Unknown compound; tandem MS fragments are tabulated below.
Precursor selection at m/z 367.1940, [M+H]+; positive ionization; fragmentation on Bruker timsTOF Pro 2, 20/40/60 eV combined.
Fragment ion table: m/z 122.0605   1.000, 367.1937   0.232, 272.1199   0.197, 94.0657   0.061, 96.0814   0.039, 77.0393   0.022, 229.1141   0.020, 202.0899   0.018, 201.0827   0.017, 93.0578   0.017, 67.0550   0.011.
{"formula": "C21H23FN4O", "groups": "amide; benzene ring; piperidine; imidazole; aryl fluoride", "smiles": "Cc1ccn(C)c1C(=O)N1CCCCC1c1nc(-c2cccc(F)c2)c[nH]1"}
